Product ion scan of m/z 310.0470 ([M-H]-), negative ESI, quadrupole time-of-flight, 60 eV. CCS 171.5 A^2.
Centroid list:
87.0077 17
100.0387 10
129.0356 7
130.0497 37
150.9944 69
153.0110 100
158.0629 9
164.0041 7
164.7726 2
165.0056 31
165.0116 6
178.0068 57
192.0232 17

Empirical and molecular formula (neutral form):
C14H14ClNO5
Connectivity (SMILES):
O=C(O)C1CN(C(=O)C2Cc3cc(Cl)ccc3O2)CCO1
